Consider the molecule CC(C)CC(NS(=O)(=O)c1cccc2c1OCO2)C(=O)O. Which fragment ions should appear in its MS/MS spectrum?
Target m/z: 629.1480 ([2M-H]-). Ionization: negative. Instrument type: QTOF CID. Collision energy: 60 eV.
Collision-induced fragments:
184.9910 <1.000> 200.0024 <0.991> 121.0292 <0.547> 91.0186 <0.396> 314.0697 <0.256>
